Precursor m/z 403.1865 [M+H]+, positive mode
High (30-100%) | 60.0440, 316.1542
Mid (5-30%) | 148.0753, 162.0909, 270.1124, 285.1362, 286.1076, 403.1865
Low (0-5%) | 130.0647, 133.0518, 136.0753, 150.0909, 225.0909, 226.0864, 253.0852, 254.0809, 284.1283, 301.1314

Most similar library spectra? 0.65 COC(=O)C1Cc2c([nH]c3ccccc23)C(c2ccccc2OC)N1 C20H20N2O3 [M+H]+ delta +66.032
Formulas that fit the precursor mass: C21H26N2O6 (+0.3 ppm), C16H33Cl2FN4S (+1.3 ppm), C14H32ClN4O5P (-1.6 ppm), C16H29F3N2O4S (-2.0 ppm), C19H31O7P (-3.8 ppm); 56 CHNOPSFCl formulas within 5 ppm
MolecularFormula: C21H26N2O6
Q: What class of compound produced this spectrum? Phenylpropanoids and polyketides / Stilbenes
Report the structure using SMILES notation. COc1ccc(C=Cc2cc(OC)c(OC)c(OC)c2)cc1NC(=O)C(N)CO
What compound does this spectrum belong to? Ombrabulin
Instrument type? Orbitrap ID-X
Energy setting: stepped or merged NCE 20/30/60
